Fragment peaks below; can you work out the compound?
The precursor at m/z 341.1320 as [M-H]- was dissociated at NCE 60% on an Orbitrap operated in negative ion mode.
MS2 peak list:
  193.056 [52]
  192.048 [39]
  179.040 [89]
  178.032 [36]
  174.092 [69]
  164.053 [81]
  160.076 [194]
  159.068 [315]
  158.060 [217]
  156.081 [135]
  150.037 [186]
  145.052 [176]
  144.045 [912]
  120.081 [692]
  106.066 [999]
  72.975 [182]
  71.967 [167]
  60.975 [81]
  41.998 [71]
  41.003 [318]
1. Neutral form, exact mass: 342.1402
2. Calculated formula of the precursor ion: C19H21N2O2S-
3. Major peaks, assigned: 144.045 C9H6NO-; 120.081 C8H10N-; 106.066 C7H8N-
4. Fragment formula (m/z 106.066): C7H8N-
5. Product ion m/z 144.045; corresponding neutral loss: C10H15NOS
6. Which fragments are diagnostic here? 41.998 = cyanate
7. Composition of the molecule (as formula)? C19H22N2O2S
8. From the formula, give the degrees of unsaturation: 10
9. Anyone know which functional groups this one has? amide; thioether; benzene ring
10. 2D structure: CCc1ccccc1NC(=O)CSCC(=O)Nc1ccc(C)cc1
